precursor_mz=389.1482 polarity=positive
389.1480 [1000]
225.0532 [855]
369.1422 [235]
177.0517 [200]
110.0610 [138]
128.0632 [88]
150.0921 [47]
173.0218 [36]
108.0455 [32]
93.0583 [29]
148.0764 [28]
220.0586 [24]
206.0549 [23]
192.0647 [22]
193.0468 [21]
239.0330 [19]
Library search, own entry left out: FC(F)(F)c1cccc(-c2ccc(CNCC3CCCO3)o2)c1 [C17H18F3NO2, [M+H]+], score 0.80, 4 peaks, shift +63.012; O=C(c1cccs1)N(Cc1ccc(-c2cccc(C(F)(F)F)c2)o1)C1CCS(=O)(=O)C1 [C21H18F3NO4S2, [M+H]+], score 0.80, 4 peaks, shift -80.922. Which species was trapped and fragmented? [M+H]+. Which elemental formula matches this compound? C21H19F3N2O2. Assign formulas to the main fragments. 369.1422 C21H19F2N2O2+, 225.0532 C12H8F3O+. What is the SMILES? FC(F)(F)c1ccc(-c2ccc(CNC3CCOC3c3cccnc3)o2)cc1. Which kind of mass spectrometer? Bruker timsTOF Pro 2. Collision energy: stepped 20/40/60 eV. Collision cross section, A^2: 182.0.
